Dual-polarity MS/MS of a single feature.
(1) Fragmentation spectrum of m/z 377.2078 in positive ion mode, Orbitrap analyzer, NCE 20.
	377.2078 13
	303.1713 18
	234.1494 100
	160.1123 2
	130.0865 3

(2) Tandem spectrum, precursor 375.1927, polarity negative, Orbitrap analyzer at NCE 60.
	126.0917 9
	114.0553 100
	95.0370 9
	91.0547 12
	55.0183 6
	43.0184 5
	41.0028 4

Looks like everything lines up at 376.2005 from 377.2078 as [M+H]+, 376.2000 from 375.1927 as [M-H]- neutral.
Molecular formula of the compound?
C20H28N2O5
What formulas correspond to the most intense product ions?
from the [M-H]- precursor, 95.0370 C5H5NO-, 91.0547 C7H7-, 55.0183 C3H3O-, 43.0184 C2H3O-, 41.0028 C2HO-
Which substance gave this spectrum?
enalapril
Structure, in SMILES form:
CCOC(=O)C(CCc1ccccc1)NC(C)C(=O)N1CCCC1C(=O)O
